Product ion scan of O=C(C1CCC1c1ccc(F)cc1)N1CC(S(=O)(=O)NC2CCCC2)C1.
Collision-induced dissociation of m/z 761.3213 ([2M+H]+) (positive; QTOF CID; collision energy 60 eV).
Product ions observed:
(259.1116 100)
(191.0493 37)
(124.1127 24)
(205.1008 15) <C8H17N2O2S+>
(98.0976 6) <C6H12N+>
(137.0376 6) <C3H9N2O2S+>
(110.0608 4)
(195.1502 4)
CCS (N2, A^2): 265.3
